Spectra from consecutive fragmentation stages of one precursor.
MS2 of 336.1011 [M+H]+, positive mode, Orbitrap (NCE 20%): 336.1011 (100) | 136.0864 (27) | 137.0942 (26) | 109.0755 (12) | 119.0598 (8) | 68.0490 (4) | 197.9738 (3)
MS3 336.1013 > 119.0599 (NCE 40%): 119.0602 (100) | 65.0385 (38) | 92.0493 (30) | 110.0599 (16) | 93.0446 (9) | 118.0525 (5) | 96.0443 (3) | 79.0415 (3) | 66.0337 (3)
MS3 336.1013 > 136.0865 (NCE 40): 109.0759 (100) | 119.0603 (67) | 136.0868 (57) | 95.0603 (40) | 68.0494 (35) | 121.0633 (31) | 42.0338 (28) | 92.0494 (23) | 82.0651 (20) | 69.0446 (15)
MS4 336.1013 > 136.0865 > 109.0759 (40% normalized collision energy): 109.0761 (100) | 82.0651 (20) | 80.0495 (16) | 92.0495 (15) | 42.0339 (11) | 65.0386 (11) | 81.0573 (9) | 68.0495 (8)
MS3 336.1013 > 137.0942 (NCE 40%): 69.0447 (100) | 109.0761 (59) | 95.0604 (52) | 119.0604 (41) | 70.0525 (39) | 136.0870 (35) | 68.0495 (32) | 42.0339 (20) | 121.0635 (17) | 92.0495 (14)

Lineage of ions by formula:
C15H18N3O4S+ -(C8H11NO4S)-> C7H7N2+
C15H18N3O4S+ -(C8H8O4S)-> C7H10N3+ -(CHN)-> C6H9N2+
C15H18N3O4S+ -(C8H7O4S)-> C7H11N3+
Formula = C15H17N3O4S
Smiles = Cn1cc(NS(=O)(=O)c2ccc(CC(=O)O)cc2)c(C2CC2)n1
